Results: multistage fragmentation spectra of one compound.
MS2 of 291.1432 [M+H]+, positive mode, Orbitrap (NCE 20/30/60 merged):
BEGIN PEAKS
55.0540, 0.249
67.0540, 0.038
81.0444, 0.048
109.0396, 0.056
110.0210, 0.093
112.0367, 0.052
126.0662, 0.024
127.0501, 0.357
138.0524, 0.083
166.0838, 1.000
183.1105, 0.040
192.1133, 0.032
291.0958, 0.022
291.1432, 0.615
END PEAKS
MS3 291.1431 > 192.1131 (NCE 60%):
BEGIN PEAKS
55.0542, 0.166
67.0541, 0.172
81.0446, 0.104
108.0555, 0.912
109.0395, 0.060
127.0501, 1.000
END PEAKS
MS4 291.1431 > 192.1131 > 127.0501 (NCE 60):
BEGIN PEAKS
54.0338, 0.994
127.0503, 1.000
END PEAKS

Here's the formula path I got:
C12H18F3N4O+ -(C2H4F3N)-> C10H14N3O+
{"formula": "C12H17F3N4O", "smiles": "Cc1ncc(C(=O)NC2CCN(CC(F)(F)F)CC2)[nH]1"}
